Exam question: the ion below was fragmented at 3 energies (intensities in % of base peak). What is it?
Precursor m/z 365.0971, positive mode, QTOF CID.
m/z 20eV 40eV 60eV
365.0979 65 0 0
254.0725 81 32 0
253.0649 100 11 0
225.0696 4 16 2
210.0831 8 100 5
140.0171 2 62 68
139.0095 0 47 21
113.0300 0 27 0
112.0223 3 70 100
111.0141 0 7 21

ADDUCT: [M+H]+
FRAGMENTS: 254.0725 C11H14N2O3S+; 225.0696 C10H13N2O2S+; 111.0141 C5H5NS+
FORMULA: C17H17FN2O4S
SMILES: Cc1nc(COc2ccc(F)cc2)sc1C(=O)N1CCCC1C(=O)O
